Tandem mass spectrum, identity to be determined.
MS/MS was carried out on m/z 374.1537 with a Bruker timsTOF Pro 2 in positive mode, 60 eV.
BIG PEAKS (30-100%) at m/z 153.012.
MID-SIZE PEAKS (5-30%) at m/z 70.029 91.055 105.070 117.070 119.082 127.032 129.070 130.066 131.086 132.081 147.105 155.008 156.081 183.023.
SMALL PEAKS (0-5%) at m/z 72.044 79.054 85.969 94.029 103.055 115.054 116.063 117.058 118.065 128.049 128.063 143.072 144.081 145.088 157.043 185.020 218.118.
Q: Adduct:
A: [M+H]+
Q: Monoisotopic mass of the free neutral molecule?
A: 373.1460
Q: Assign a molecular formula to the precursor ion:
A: C19H24N3O3S+
Q: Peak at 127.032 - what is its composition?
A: C5H7N2S+
Q: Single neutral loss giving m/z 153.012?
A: C13H19NO2
Q: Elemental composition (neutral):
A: C19H23N3O3S
Q: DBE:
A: 10
Q: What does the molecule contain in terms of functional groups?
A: urea; benzene ring; morpholine; thiazole
Q: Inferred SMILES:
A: O1CCc2nc(NC(=O)N3CCOC(c4ccc(CC)cc4)C3)sc2C1
